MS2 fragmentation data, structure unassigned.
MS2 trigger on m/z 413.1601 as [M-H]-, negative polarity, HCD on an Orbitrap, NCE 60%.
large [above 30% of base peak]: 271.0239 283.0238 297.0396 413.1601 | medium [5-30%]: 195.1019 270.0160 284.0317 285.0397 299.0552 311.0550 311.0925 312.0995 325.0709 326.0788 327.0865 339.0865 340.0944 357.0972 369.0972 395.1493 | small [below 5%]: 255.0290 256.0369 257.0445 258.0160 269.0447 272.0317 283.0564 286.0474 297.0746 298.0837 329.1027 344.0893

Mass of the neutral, [M-H]- basis: 413.1601 + 1.0073 = 414.1674 Da
Within 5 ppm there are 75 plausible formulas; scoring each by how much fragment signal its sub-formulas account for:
C17H33ClFN2O2PS +0.2 ppm, 93%
C21H28F2O4S -0.6 ppm, 98%
C23H26O7 -1.2 ppm, 98%
Rather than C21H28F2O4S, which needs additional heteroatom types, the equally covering C23H26O7 is selected (-1.2 ppm, RDBE 11).
Fragment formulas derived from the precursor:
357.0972 C19H17O7-, loss of butene (C4H8)
297.0396 C16H9O6-, loss of C7H16O
285.0397 C15H9O6-, loss of C8H16O
283.0238 C15H7O6-, loss of C8H18O
271.0239 C14H7O6-, loss of C9H18O
Substructure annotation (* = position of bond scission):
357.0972 *Cc1c(O)cc2oc3cc(O)c(O)c(CCC(C)(C)O)c3c(=O)c2c1O
297.0396 *CCc1c(O)c(O)cc2oc3cc(O)c(C*)c(O)c3c(=O)c12
Reported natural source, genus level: Garcinia
Taken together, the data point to Garcinone C (C23H26O7; c1(O)cc2oc3cc(O)c(O)c(CCC(C)(C)O)c3c(=O)c2c(O)c1CC=C(C)C).
